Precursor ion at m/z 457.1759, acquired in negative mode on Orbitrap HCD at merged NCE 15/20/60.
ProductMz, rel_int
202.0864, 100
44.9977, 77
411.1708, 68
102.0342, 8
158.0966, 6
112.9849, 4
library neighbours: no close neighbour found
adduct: [M+HCOO]-
candidate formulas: C12H26F5N6O2P (+0.5 ppm), C26H24N2O3 (-2.4 ppm), C15H29FN4O6S (-3.6 ppm), C14H21F5N8O (+4.5 ppm); 64 CHNOPSFCl formulas within 5 ppm
formula: C26H24N2O3
rdbe: 16
smiles: O=C1OC2(CCN(C(=O)NC(c3ccccc3)c3ccccc3)CC2)c2ccccc21
